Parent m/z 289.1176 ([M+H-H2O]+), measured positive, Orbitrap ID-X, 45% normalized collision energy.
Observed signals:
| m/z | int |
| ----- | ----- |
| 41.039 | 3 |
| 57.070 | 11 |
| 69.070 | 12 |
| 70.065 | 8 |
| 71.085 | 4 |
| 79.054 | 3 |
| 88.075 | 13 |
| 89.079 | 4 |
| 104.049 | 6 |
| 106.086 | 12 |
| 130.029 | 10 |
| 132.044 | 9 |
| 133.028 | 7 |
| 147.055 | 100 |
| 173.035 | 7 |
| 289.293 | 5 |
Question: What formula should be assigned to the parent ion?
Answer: C15H17N2O4+
Question: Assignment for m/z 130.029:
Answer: C8H4NO+
Question: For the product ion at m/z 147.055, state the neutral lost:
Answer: C7H10O3
Question: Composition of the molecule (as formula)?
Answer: C15H18N2O5
Question: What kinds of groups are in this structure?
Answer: carboxylic acid; amide; benzene ring
Question: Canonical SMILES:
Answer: OC(=O)CCCCCC(=O)NN=Cc1ccccc1C(=O)O
Question: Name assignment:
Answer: IDE1
